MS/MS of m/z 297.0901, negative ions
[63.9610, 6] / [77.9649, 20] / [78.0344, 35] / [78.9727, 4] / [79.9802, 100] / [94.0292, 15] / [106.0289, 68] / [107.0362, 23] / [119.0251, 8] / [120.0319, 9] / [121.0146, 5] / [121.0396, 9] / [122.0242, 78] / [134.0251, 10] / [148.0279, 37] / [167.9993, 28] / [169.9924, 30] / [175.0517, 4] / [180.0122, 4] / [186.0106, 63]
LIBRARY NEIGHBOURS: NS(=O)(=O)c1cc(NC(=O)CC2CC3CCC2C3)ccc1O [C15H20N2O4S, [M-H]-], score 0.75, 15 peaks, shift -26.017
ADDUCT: [M-H]-
NEUTRAL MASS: 298.0987
CANDIDATE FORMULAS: C14H19FN2S2 (0.0 ppm), C13H18N2O4S (-4.5 ppm), C14H16F2N2OS (+7.5 ppm); 42 CHNOPSFCl formulas within 10 ppm
FORMULA: C13H18N2O4S
FRAGMENTS: 186.0106 C6H6N2O3S-; 169.9924 C6H4NO3S-; 167.9993 C6H4N2O2S-; 134.0251 C7H4NO2-; 106.0289 C6H4NO-; 79.9802 H2NO2S-; 78.0344 C5H4N-; 77.9649 NO2S-
GROUPS: amide; phenol; sulfonamide; benzene ring
SMILES: C=C(C)CC(C)C(=O)Nc1ccc(O)c(S(N)(=O)=O)c1
INSTRUMENT: Bruker timsTOF Pro 2
COLLISION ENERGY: 60 eV
CCS: 177.3
